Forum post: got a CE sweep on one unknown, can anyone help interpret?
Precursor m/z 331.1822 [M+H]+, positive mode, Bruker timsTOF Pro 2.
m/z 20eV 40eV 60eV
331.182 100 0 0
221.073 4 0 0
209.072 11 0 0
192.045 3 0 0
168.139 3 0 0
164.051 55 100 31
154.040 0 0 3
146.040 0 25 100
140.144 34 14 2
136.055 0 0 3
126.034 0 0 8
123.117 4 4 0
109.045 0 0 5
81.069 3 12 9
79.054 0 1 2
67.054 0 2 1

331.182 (C19H24FN2O2+) dominates at low energy and 146.040 (C9H5FN+) at high energy.
Question: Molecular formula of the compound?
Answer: C19H23FN2O2
Question: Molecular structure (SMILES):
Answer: O=C1CC(C(=O)N2CCCC3CCCCC32)c2ccc(F)cc2N1
